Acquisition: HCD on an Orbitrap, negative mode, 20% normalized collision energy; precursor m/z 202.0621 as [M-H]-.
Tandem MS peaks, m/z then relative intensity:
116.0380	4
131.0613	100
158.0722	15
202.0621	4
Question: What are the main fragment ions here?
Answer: 158.0722 C9H8N3-
Question: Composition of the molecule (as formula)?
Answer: C10H9N3O2
Question: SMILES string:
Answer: Cn1cc(-c2ncccc2C(=O)O)cn1
